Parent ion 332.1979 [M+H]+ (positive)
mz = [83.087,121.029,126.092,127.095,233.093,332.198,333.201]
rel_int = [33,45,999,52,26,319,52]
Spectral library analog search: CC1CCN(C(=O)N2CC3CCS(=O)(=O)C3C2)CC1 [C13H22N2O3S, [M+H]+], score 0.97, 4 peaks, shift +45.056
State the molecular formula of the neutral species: C18H25N3O3
Exercise: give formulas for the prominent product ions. 126.092 C7H12NO+, 121.029 C7H5O2+, 83.087 C6H11+
What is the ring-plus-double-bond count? 8
Which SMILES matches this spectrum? CC1CCN(C(=O)N2CCN(C(=O)c3cccc(O)c3)CC2)CC1
MS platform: Bruker timsTOF Pro 2
Energy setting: 20 eV
Collision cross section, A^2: 176.9
